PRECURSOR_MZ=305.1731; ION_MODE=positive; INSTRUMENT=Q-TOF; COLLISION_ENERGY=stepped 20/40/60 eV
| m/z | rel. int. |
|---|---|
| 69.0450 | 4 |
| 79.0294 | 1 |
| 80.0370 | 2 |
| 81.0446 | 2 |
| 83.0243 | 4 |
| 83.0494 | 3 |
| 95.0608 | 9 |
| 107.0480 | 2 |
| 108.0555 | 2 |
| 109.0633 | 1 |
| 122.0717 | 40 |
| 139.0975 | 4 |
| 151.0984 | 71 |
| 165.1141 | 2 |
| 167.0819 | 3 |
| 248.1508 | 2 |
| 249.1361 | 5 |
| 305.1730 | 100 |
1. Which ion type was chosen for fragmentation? [M+H]+
2. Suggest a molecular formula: C14H20N6O2
3. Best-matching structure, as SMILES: N(C)(C)c1nccc(NCC2CCOC2c2nc(C)no2)n1
